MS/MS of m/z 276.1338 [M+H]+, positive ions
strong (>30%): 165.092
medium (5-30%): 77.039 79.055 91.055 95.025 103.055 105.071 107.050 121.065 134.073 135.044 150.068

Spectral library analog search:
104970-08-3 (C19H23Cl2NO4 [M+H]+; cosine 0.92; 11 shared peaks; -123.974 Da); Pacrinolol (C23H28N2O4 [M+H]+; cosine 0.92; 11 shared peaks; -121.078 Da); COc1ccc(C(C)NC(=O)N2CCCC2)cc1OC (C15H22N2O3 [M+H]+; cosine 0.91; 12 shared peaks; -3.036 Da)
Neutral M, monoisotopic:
275.1270
Deduce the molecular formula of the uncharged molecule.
C14H17N3O3
Determine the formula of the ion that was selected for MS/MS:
C14H18N3O3+
Informative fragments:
121.065 = methoxybenzyl, 107.050 = hydroxybenzyl, 91.055 = benzyl/tropylium, 77.039 = phenyl
Write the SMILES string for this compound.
COc1ccc(CCNC(=O)c2cc[nH]n2)cc1OC
MS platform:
Bruker timsTOF Pro 2
CE:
stepped 20/40/60 eV
Collision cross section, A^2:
163.7
